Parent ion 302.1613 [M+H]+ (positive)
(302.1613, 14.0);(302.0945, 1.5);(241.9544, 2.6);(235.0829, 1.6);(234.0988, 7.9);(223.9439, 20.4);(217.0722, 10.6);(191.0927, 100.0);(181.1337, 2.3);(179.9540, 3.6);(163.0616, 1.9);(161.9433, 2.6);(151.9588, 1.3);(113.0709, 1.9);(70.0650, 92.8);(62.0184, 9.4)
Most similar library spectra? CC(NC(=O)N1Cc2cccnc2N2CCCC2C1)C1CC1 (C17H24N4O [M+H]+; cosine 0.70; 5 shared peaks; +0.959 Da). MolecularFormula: C15H19N5O2. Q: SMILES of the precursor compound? C1C(Oc2nccnc2C#N)CCN1C(=O)NC1CCCC1. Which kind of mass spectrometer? Orbitrap ID-X. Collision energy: 20% (normalized).
